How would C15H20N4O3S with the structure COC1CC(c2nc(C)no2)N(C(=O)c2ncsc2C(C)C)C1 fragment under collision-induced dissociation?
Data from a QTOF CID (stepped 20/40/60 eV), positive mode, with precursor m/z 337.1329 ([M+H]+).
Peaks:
154.033 ; intensité 100 (C7H8NOS+)
126.038 ; intensité 67 (C6H8NS+)
253.101 ; intensité 62 (C12H17N2O2S+)
337.134 ; intensité 20 (C15H21N4O3S+)
99.027 ; intensité 13
86.007 ; intensité 2 (C3H4NS+)
98.008 ; intensité 2
Collision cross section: 173.8
